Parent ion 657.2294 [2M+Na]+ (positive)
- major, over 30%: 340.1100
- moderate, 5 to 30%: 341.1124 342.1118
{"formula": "C16H19N3O2S", "instrument": "Bruker timsTOF Pro 2", "collision_energy": "20 eV", "ccs": "243.6"}
